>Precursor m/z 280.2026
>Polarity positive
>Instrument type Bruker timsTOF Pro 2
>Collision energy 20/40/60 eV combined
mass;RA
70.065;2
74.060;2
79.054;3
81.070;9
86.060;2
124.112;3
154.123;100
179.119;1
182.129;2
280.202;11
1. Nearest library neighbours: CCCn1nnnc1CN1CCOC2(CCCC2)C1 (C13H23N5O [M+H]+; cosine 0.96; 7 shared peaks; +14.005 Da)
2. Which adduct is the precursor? [M+H]+
3. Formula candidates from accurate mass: C8H25N9S (-0.1 ppm), C15H25N3O2 (+2.3 ppm), C12H29N3O2S (-9.8 ppm); 8 CHNOPSFCl formulas within 10 ppm
4. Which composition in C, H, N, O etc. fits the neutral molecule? C15H25N3O2
5. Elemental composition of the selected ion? C15H26N3O2+
6. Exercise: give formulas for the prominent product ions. 154.123 C9H16NO+, 124.112 C8H14N+, 81.070 C6H9+
7. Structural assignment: CC(C)(C)c1nnc(CN2CCOC3(CCCC3)C2)o1
